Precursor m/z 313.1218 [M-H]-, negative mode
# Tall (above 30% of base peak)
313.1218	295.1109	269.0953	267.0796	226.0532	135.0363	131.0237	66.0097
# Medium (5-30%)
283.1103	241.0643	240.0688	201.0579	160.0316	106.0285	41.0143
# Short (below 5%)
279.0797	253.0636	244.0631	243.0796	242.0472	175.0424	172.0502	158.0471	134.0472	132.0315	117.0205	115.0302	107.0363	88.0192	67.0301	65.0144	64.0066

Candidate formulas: C15H15FN6O (-0.2 ppm), C9H23ClN6O2S (-0.3 ppm), C18H14N6 (+3.4 ppm); 25 CHNOPSFCl formulas within 5 ppm
Which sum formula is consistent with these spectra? C15H15FN6O
List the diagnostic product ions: 134.0472 = deprotonated adenine
Proposed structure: c1nc2nc(Nc3ccc(F)cc3)nc(N3CCOCC3)c2[nH]1
Best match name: N-(4-fluorophenyl)-6-morpholino-9H-purin-2-amine
MS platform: Orbitrap ID-X, MSn scans merged into one pseudo-MS2
Which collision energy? merged NCE 20/40/60
